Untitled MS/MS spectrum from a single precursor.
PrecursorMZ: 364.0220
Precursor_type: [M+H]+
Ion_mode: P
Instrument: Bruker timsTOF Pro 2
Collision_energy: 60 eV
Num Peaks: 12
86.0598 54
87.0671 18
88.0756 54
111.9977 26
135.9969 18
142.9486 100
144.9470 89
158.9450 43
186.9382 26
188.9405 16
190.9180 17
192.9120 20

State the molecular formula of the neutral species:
C13H18BrNO4S
What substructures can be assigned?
sulfonamide; benzene ring; morpholine; aryl bromide
Structural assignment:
CCCOc1ccc(Br)cc1S(=O)(=O)N1CCOCC1
Which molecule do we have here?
4-(5-bromo-2-propoxybenzenesulfonyl)morpholine
